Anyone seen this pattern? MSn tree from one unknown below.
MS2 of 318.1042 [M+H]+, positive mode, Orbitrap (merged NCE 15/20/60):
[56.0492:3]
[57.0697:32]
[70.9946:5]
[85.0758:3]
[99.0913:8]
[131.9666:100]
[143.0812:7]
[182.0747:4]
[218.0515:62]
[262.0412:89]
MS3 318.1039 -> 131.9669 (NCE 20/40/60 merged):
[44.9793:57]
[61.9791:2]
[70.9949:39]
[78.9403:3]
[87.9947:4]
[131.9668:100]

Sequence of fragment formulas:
C13H21ClN3O2S+ -(C9H18N2O2)-> C4H3ClNS+
Formula	C13H20ClN3O2S
Smiles	CC(C)(C)OC(=O)N1CCN(Cc2cnc(Cl)s2)CC1
